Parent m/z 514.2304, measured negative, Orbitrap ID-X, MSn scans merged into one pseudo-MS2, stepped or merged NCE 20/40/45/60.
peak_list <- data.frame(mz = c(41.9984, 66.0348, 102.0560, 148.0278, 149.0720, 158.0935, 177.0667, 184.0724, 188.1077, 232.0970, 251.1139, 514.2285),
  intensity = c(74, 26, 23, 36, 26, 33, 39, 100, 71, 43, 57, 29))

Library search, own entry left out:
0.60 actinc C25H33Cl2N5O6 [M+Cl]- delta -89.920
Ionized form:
[M-H]-
Formula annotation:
C25H33N5O7
Report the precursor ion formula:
C25H32N5O7-
Hallmark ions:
41.9984 = cyanate
Sum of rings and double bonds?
12
How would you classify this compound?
Peptidomimetics / Hybrid peptides
Functional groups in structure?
carboxylic acid; amide; alcohol; benzene ring
Candidate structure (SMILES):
CCC(NC(=O)CC(NC(=O)C(CO)NC(=O)C(CC)NC(=O)c1ccc[nH]1)c1ccccc1)C(=O)O
Common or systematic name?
Asterinin D
Which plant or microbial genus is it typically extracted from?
Aster
